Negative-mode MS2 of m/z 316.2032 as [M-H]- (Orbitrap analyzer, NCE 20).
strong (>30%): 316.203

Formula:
C18H27N3O2
